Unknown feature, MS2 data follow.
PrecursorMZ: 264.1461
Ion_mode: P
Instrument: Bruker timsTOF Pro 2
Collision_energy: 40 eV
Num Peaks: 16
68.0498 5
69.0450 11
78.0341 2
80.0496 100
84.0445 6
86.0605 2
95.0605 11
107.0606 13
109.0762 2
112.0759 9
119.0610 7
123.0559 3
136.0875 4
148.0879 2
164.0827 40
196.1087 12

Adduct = [M+H]+
Formula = C12H17N5O2
Smiles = COC1CC(c2ncc[nH]2)N(Cc2nc(C)no2)C1
